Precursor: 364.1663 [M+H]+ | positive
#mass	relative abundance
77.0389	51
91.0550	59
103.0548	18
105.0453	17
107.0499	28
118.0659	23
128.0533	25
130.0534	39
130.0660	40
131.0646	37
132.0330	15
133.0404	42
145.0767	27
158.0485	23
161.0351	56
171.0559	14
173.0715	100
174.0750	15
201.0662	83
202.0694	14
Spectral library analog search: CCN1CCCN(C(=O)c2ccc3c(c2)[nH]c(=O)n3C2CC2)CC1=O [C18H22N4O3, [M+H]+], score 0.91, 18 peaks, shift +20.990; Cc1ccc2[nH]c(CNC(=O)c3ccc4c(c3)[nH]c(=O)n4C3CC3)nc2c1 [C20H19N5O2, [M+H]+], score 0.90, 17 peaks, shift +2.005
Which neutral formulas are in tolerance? C21H21N3O3 (+2.0 ppm), C18H28ClF2NS (-2.4 ppm), C16H22ClN7O (+4.4 ppm), C16H30ClN3S2 (+5.7 ppm), C11H25N9OS2 (-9.2 ppm); 71 CHNOPSFCl formulas within 10 ppm
From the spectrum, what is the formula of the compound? C21H21N3O3
Main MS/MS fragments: 201.0662 C11H9N2O2+; 173.0715 C10H9N2O+; 161.0351 C8H5N2O2+; 133.0404 C7H5N2O+; 130.0660 C9H8N+; 130.0534 C8H6N2+; 91.0550 C7H7+; 77.0389 C6H5+
To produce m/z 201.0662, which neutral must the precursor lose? C10H13NO
Any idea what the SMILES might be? O=C(c1ccc2c(c1)[nH]c(=O)n2C1CC1)N1CC(COc2ccccc2)C1
MS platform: Bruker timsTOF Pro 2
Energy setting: 60 eV
CCS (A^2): 194.9
